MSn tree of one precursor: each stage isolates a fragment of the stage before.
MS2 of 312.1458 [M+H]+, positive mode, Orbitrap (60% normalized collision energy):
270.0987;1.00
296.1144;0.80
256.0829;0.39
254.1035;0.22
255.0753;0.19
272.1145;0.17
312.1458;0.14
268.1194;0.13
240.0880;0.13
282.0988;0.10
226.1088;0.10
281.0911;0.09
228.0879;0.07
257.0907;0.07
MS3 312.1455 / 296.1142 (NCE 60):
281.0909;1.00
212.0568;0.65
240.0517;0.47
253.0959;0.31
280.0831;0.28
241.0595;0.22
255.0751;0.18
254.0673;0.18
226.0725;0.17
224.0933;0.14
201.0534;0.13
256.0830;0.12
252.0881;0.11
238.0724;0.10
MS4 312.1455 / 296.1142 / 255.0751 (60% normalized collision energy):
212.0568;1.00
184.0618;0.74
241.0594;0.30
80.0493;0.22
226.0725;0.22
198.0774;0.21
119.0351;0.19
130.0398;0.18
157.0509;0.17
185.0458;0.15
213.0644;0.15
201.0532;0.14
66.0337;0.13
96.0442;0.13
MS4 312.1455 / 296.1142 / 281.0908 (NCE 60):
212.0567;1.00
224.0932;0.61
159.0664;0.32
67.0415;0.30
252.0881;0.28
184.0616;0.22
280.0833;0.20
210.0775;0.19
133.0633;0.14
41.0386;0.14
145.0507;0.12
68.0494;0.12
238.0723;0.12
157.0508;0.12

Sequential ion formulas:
C16H18N5O2+, minus CH4 gives C15H14N5O2+, minus C3H5 gives C12H9N5O2+
C16H18N5O2+, minus CH4 gives C15H14N5O2+, minus CH3 gives C14H11N5O2+
{"formula": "C16H17N5O2", "smiles": "COc1cc(Nc2ncnc3c2ncn3C2CC2)cc(OC)c1", "name": "9-cyclopropyl-N-(3,5-dimethoxyphenyl)-9H-purin-6-amine"}
